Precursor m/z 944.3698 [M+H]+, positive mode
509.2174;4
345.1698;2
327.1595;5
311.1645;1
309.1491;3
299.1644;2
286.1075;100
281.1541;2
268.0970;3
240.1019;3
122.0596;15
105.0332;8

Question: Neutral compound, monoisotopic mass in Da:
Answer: 943.3626
Question: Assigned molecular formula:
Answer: C50H57NO17
Question: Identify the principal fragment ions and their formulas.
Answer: 286.1075 C16H16NO4+, 122.0596 C7H8NO+, 105.0332 C7H5O+
Question: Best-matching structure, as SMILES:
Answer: C1OC(OC2CC3OCC3(OC(C)=O)C3C(OC(=O)c4ccccc4)C4(O)CC(OC(=O)C(O)C(NC(=O)c5ccccc5)c5ccccc5)C(C)=C(C(O)C(=O)C23C)C4(C)C)C(O)C(O)C1O
Question: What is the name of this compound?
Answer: 10-Deacetyl-7-xylosyl Paclitaxel
Question: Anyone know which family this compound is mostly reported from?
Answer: Taxaceae
Question: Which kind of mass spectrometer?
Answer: Orbitrap ID-X
Question: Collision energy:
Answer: NCE 15%
